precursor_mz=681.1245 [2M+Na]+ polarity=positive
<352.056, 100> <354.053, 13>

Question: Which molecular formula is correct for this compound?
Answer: C13H16FN3O2S2
Question: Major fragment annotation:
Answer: 352.056 C13H16FN3NaO2S2+
Question: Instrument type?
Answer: Bruker timsTOF Pro 2
Question: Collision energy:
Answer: 20 eV
Question: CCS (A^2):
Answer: 247.8
